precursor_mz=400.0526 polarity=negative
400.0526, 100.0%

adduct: [M-H]-
candidate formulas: C19H16ClN3O3S (-0.5 ppm), C17H12FN5O4S (+1.2 ppm), C15H20ClF3NO2PS (+1.4 ppm), C11H16N9O2PS2 (-1.8 ppm), C12H7F4N9O3 (-2.3 ppm); 104 CHNOPSFCl formulas within 5 ppm
formula: C19H16ClN3O3S
instrument: Orbitrap ID-X
collision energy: NCE 20%
